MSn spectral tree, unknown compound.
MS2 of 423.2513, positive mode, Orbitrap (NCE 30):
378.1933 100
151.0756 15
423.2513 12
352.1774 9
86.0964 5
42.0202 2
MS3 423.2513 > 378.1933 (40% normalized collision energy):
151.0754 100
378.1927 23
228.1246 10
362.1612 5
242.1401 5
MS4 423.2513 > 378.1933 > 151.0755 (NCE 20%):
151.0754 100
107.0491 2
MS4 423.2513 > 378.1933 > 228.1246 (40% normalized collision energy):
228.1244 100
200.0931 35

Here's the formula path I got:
C23H31N6O2+ -(C2H7N)-> C21H24N5O2+ -(C12H13N5)-> C9H11O2+
C23H31N6O2+ -(C2H7N)-> C21H24N5O2+ -(C9H10O2)-> C12H14N5+
1. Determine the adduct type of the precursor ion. [M+H]+
2. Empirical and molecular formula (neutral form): C23H30N6O2
3. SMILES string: COc1ccc(Cc2nc3c4c(C)c(C)n(CCCN(C)C)c4ncn3n2)cc1OC
